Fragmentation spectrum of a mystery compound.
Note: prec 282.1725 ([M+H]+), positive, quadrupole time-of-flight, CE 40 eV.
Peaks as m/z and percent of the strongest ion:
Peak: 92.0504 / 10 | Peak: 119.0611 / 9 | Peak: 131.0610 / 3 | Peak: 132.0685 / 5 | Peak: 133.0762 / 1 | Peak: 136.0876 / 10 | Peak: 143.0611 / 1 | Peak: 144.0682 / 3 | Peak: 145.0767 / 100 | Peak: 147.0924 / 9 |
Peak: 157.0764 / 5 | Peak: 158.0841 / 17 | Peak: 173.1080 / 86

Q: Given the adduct [M+H]+, what is the neutral mass? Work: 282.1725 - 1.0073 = 281.1652 Da.
Accurate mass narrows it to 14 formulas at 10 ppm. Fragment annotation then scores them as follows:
C13H20FN5O +0.1 ppm, 98%
C10H21F2N5O2 -3.9 ppm, 35%
C16H19N5 +4.2 ppm, 100%
C13H23N5S -7.8 ppm, 98%
Candidate C16H19N5 preferred (+4.2 ppm, RDBE 10); candidates such as C13H23N5S achieve the same coverage only with more heteroatom kinds.
What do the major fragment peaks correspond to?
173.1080 C11H13N2+, loss of C5H7N3
158.0841 C10H10N2+, loss of C6H10N3
157.0764 C10H9N2+, loss of C6H11N3
147.0924 C9H11N2+, loss of C7H9N3
145.0767 C9H9N2+, loss of C7H11N3
136.0876 C7H10N3+, loss of C9H10N2
132.0685 C8H8N2+, loss of C8H12N3
131.0610 C8H7N2+, loss of C8H13N3
119.0611 C7H7N2+, loss of C9H13N3
Substructures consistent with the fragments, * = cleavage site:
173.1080 *C(C)c1nc2ccccc2n1CC
147.0924 *c1nc2ccccc2n1CC
145.0767 *c1nc2ccccc2n1CC
136.0876 *C(C)Nc1ncc(C)cn1
Conclusion: N-[1-(1-ethyl-1H-1,3-benzodiazol-2-yl)ethyl]-5-methylpyrimidin-2-amine, C16H19N5, CCn1c(C(C)Nc2ncc(C)cn2)nc2ccccc21.
